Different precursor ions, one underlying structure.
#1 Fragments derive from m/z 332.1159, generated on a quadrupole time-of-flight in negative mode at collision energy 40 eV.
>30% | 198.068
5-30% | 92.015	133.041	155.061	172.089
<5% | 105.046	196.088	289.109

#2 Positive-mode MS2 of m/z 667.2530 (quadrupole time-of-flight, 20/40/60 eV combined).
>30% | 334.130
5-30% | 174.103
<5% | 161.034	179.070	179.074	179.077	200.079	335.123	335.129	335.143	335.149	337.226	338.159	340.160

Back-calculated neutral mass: 333.1232 from 332.1159 as [M-H]-, 333.1229 from 667.2530 as [2M+H]+.
FORMULA: C18H15N5O2
FRAGMENTS: from the [M-H]- precursor, 198.068 C11H8N3O-; 172.089 C10H10N3-; 155.061 C10H7N2-; 133.041 C7H5N2O-
SMILES: c1ccc(-c2ncc(C)[nH]2)cc1NC(=O)c1cc(-c2ccco2)[nH]n1
